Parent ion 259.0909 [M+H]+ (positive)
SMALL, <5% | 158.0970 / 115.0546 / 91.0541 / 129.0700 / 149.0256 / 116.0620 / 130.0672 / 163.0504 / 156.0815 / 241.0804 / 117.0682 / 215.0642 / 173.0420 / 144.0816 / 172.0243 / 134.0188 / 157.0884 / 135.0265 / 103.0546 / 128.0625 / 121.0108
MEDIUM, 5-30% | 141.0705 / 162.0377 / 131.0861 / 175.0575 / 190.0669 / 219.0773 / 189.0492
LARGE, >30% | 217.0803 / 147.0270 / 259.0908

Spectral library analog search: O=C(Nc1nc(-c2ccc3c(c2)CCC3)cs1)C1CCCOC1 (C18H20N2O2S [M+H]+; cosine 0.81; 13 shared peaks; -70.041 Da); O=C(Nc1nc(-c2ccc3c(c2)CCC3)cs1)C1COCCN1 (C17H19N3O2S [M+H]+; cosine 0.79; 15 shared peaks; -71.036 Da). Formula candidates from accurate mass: C9H9F3N6 (-1.8 ppm), C11H12F6 (-2.7 ppm), C14H14N2OS (+3.6 ppm), C8H16F2N2O3S (-5.2 ppm), C12H16FO3P (+5.9 ppm); 27 CHNOPSFCl formulas within 10 ppm. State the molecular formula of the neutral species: C14H14N2OS. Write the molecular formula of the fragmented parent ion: C14H15N2OS+. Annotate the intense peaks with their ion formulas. 217.0803 C12H13N2S+; 189.0492 C10H9N2S+; 115.0546 C9H7+; 91.0541 C7H7+. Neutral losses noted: C2H2O (ketene) to 217.0803. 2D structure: CC(=O)Nc1nc(-c2ccc3c(c2)CCC3)cs1. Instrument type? Bruker timsTOF Pro 2. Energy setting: stepped 20/40/60 eV. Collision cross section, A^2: 160.2.
